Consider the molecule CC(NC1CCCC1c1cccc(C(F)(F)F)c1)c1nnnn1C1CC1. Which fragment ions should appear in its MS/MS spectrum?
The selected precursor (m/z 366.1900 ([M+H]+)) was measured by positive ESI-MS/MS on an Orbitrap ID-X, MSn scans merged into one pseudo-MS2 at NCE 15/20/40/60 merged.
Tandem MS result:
- strong (30-100%): 109.0448 [C7H6F+]	159.0416 [C8H6F3+]	256.1309 [C14H17F3N+]
- medium (5-30%): 44.0495 [C2H6N+]	67.0542 [C5H7+]	83.0291	213.0888 [C12H12F3+]
- weak (0-5%): 89.0385 [C7H5+]
